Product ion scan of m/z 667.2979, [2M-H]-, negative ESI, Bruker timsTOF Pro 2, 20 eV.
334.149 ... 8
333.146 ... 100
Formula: C17H22N2O5
Fragments: 333.146 C17H21N2O5-
